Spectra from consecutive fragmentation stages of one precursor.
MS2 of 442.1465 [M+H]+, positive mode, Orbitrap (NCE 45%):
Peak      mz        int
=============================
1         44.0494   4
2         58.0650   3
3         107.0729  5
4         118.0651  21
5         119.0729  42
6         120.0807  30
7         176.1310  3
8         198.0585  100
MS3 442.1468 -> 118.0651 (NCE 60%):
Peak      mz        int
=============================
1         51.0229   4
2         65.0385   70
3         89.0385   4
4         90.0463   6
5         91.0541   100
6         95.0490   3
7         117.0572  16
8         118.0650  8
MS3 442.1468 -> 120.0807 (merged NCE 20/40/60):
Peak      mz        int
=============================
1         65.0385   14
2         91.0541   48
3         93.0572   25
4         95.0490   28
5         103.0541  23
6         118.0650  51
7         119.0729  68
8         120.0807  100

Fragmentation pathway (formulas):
C19H28N3O5S2+ -(C11H20N2O5S2)-> C8H8N+
C19H28N3O5S2+ -(C11H18N2O5S2)-> C8H10N+
FORMULA	C19H27N3O5S2
SMILES	CN(CCOc1ccc(NS(C)(=O)=O)cc1)CCc1ccc(NS(C)(=O)=O)cc1
NAME	Dofetilide
